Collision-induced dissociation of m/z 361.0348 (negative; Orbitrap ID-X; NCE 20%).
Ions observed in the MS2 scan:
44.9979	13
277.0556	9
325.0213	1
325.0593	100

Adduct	[M+Cl]-
Neutral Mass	326.0656
Formula	C15H16ClFN2OS
Smiles	CSCCC(C(=O)Nc1ccc(F)c(Cl)c1)n1cccc1
